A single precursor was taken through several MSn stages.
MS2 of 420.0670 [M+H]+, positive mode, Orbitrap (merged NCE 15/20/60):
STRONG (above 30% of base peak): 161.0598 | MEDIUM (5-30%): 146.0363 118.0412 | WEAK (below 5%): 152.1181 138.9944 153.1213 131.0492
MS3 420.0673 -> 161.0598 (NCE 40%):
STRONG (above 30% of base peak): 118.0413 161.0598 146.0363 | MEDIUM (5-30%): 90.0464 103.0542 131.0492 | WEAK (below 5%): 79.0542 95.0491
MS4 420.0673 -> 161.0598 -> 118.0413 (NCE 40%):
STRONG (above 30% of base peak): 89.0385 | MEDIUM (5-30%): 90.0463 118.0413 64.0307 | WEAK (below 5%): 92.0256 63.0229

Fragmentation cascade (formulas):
C20H19ClNO5S+ -(C10H10ClNO3S)-> C10H9O2+ -(C2H3O)-> C8H6O+
Write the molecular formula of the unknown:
C20H18ClNO5S
Structure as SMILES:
Clc1ccc(S(=O)(=O)C2(C(=O)NCc3cc4cccc(OC)c4o3)CC2)cc1
What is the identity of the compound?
1-(4-chlorobenzenesulfonyl)-N-[(7-methoxy-1-benzofuran-2-yl)methyl]cyclopropane-1-carboxamide
